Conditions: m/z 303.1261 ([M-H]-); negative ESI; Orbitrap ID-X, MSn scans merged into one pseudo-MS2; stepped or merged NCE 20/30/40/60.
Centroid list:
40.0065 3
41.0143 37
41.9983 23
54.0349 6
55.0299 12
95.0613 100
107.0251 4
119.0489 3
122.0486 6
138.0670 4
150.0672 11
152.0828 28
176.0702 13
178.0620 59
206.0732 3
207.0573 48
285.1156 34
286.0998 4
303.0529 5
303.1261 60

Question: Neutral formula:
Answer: C15H17FN4O2
Question: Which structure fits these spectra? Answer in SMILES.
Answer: Cc1nc(N)n(CC(=O)NCc2ccc(F)cc2)c(=O)c1C
